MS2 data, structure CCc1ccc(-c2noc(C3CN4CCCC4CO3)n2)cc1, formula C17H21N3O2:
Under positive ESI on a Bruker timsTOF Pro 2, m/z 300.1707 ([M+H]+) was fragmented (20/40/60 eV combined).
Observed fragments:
30-100%: 96.081 [C6H10N+] 126.092 [C7H12NO+] 300.172 [C17H22N3O2+] | 5-30%: 98.097 [C6H12N+] | 0-5%: 70.066 [C4H8N+] 77.039 [C6H5+] 79.055 [C6H7+] 84.082 [C5H10N+] 94.066 [C6H8N+] 112.076 [C6H10NO+]
